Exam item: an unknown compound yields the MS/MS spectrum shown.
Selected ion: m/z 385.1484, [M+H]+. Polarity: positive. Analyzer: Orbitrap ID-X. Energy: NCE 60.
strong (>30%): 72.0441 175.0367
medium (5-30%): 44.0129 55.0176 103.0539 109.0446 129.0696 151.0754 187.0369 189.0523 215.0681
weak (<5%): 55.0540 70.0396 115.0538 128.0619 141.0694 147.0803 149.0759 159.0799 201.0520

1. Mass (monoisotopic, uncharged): 384.1409
2. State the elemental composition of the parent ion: C17H20F3N4O3+
3. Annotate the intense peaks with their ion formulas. 215.0681 C11H10F3O+, 175.0367 C8H6F3O+, 129.0696 C10H9+, 72.0441 C3H6NO+, 44.0129 CH2NO+
4. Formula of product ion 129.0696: C10H9+
5. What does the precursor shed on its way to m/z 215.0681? C6H10N4O2
6. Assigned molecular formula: C17H19F3N4O3
7. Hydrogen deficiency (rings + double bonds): 9
8. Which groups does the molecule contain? amide, benzene ring, trifluoromethyl
9. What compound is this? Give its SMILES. O=C(CCn1ccnn1)NC1(c2cccc(OC(F)(F)F)c2)CCOCC1
